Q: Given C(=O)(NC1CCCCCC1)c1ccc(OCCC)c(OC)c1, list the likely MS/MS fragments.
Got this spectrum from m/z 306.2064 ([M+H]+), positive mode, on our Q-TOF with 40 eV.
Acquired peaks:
65.039=4 93.034=61 97.102=2 107.050=6 110.037=54 123.044=5 125.061=100 150.056=4 151.040=29 167.108=2 168.066=4 193.086=3 210.113=4.
